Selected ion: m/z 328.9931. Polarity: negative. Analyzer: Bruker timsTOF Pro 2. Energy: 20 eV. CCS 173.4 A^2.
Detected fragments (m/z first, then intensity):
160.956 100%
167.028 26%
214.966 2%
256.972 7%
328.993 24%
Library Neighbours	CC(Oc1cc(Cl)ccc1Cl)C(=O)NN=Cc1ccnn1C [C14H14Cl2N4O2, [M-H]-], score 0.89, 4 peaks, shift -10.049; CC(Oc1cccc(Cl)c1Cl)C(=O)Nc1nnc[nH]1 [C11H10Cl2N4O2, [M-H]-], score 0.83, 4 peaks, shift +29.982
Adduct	[M-H]-
Candidate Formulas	C13H12Cl2N2O2S (+2.2 ppm), C10H5F6N2O2P (+3.3 ppm), C10H3N8O4P (-3.4 ppm); 116 CHNOPSFCl formulas within 10 ppm
Formula	C13H12Cl2N2O2S
Precursor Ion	C13H11Cl2N2O2S-
Groups	amide, benzene ring, thiazole, aryl chloride
Smiles	Cc1ncsc1NC(=O)C(C)Oc1ccc(Cl)cc1Cl
